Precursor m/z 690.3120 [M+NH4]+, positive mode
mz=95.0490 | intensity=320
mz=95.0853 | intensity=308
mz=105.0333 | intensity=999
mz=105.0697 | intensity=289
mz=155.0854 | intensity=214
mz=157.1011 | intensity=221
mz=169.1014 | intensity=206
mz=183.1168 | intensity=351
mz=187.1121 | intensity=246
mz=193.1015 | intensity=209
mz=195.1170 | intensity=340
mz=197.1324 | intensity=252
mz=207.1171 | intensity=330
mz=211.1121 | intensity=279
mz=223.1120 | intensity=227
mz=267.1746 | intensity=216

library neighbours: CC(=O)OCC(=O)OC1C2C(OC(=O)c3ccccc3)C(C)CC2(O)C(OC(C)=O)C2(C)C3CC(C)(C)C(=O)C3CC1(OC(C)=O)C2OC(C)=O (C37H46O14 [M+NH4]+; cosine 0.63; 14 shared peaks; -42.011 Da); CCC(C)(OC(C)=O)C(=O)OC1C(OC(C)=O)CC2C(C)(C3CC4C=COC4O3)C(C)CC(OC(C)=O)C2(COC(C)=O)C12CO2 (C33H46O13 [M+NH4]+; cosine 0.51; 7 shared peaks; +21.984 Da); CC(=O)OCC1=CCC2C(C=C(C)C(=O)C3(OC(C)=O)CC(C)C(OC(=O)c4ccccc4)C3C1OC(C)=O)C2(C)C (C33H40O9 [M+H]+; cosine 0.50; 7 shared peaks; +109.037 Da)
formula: C35H44O13
fragments: 187.1121 C13H15O+; 157.1011 C12H13+; 155.0854 C12H11+; 105.0697 C8H9+; 105.0333 C7H5O+; 95.0853 C7H11+; 95.0490 C6H7O+
rdbe: 14
class: Diterpenoids
np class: Terpenoids > Diterpenoids > Segetane diterpenoids
smiles: C(C)(=O)OC1C2(O)CC(C)C(OC(=O)c3ccccc3)C2C(OC(=O)CO)C2(OC(C)=O)CC3C(=O)C(C)(C)CC3C1(C)C2OC(C)=O
instrument: Orbitrap ID-X
collision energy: 60% (normalized)
